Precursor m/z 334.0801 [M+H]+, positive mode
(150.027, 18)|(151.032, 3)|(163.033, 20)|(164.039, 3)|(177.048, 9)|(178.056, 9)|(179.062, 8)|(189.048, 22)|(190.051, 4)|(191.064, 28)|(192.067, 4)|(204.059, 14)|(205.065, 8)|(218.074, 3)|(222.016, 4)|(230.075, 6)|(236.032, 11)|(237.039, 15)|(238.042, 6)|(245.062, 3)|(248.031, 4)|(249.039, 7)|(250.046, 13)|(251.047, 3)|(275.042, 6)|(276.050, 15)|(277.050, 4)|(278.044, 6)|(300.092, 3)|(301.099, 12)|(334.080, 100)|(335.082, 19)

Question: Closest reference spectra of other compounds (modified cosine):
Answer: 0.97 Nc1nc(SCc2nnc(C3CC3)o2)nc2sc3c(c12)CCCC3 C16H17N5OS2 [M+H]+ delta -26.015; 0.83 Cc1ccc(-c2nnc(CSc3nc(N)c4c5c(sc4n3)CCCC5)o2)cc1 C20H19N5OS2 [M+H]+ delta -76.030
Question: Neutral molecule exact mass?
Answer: 333.0718
Question: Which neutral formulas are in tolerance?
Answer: C11H8FN9O3 (-1.8 ppm), C10H16Cl2F3N5 (-2.0 ppm), C14H15N5OS2 (+3.1 ppm), C15H15ClF3NO2 (-4.6 ppm); 85 CHNOPSFCl formulas within 10 ppm
Question: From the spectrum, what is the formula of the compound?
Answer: C14H15N5OS2
Question: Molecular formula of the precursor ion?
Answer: C14H16N5OS2+
Question: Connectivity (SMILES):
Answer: Cc1nnc(CSc2nc(N)c3c4c(sc3n2)CCCC4)o1
Question: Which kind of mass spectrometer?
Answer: Bruker timsTOF Pro 2
Question: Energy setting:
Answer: 20/40/60 eV combined
Question: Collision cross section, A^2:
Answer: 174.3
